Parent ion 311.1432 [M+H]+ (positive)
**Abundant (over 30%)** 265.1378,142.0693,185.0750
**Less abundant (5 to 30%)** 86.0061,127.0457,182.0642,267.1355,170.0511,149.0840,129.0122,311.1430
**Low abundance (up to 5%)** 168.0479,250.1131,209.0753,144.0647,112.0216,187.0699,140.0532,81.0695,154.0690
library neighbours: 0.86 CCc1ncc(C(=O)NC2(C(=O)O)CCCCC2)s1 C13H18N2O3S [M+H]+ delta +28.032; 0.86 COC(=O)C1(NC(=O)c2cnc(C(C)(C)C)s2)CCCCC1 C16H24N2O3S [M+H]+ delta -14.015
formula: C15H22N2O3S
fragments: 265.1378 C14H21N2OS+; 185.0750 C8H13N2OS+; 170.0511 C7H10N2OS+; 168.0479 C8H10NOS+; 142.0693 C7H12NS+; 129.0122 C4H5N2OS+; 127.0457 C6H9NS+; 86.0061 C3H4NS+
smiles: CC(C)(C)c1ncc(C(=O)NC2(C(=O)O)CCCCC2)s1
instrument: Bruker timsTOF Pro 2
collision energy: 40 eV
ccs: 180.7
